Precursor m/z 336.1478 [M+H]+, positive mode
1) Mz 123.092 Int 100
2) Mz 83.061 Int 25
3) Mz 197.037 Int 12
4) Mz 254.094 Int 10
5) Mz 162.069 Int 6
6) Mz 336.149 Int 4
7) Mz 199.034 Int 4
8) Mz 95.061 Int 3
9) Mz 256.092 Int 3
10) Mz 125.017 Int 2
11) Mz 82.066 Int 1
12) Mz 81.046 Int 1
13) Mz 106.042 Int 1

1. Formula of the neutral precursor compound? C17H22ClN3O2
2. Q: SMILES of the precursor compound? CCC(NCCc1cc(Cl)c2c(c1)OCCO2)c1nccn1C
3. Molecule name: [2-(8-chloro-2,3-dihydro-1,4-benzodioxin-6-yl)ethyl][1-(1-methyl-1H-imidazol-2-yl)propyl]amine
4. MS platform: Bruker timsTOF Pro 2
5. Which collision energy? stepped 20/40/60 eV
6. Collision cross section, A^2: 174.3
